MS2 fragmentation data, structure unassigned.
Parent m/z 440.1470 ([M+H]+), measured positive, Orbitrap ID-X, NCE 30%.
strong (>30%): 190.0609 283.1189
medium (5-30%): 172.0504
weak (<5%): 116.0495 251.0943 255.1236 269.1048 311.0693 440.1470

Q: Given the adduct [M+H]+, what is the neutral mass? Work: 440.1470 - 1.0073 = 439.1397 Da.
Elemental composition C22H22ClN5O3 (-3.2 ppm, RDBE 14), picked from 109 formulas within 5 ppm.
Sub-formulas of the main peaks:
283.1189 C15H15N4O2+, loss of C7H8ClNO
255.1236 C14H15N4O+, loss of C8H8ClNO2
172.0504 C9H6N3O+, loss of C13H17ClN2O2
Thus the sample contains N-(5-CHLORO-2-METHOXYPHENYL)-1-[5-(PYRIDIN-2-YL)-1H-PYRAZOLE-3-CARBONYL]PIPERIDINE-3-CARBOXAMIDE (C22H22ClN5O3), drawn as COc1ccc(Cl)cc1NC(=O)C1CCCN(C(=O)c2cc(-c3ccccn3)n[nH]2)C1.
